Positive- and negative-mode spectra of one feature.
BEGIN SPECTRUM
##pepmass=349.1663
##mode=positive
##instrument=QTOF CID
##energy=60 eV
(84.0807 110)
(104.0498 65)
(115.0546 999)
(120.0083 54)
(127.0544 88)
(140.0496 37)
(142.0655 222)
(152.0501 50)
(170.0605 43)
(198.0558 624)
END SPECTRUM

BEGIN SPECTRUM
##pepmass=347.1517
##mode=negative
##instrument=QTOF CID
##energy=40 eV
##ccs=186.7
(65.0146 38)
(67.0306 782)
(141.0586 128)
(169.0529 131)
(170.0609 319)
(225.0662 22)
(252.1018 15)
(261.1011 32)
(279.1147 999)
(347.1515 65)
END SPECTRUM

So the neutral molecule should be 348.1590 from 349.1663 as [M+H]+, 348.1590 from 347.1517 as [M-H]-.
{"formula": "C20H20N4O2", "fragments": "from the [M+H]+ precursor, 198.0558 C12H8NO2+, 142.0655 C10H8N+, 120.0083 C6H2NO2+, 104.0498 C7H6N+, 84.0807 C5H10N+", "smiles": "O=C(c1ccc(-c2ccccc2)[nH]c1=O)N1CCCC(n2cccn2)C1"}
